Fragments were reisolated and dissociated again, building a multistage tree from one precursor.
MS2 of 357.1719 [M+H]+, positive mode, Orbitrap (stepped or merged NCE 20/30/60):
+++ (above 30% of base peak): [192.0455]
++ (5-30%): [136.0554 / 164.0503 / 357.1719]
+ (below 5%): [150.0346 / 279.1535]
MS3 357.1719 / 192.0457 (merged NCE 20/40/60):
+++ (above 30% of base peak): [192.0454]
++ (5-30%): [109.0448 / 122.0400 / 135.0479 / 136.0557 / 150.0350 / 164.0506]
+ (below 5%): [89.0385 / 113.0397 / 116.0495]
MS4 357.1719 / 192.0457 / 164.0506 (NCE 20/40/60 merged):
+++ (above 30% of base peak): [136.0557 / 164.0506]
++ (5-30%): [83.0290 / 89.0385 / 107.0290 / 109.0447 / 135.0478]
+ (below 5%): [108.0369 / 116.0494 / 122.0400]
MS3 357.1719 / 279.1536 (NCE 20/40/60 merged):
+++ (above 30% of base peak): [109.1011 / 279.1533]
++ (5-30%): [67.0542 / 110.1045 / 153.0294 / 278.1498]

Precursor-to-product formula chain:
C19H22FN4O2+, minus C9H15N3 gives C10H7FNO2+, minus CO gives C9H7FNO+
Q: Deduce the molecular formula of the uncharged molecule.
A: C19H21FN4O2
Q: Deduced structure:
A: Cn1nccc1C1CCCN(C(=O)c2cc3c(cc2F)NC(=O)CC3)C1
